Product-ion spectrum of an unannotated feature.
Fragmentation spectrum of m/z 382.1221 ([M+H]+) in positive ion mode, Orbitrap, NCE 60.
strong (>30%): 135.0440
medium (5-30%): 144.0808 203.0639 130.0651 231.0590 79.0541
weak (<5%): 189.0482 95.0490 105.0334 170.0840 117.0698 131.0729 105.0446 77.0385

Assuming [M+H]+, subtracting the adduct gives 382.1221 - 1.0073 = 381.1148 Da for the neutral.
Of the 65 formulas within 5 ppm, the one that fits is C20H19N3O3S (+0.3 ppm, RDBE 13).
Here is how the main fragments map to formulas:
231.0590 C12H11N2OS+, loss of C8H9NO2
203.0639 C11H11N2S+, loss of C9H9NO3
189.0482 C10H9N2S+, loss of C10H11NO3
135.0440 C8H7O2+, loss of C12H13N3OS; methylenedioxybenzyl or methoxybenzoyl
130.0651 C9H8N+, loss of C11H12N2O3S
79.0541 C6H7+, loss of C14H13N3O3S
Structural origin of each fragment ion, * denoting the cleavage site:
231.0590 *C(=O)CSc1nccn1-c1ccccc1C
203.0639 *CSc1nccn1-c1ccccc1C
189.0482 *Sc1nccn1-c1ccccc1C
135.0440 *Cc1ccc2c(c1)OCO2
Note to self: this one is Cc1ccccc1-n1ccnc1SCC(=O)NCc1ccc2c(c1)OCO2, C20H19N3O3S.
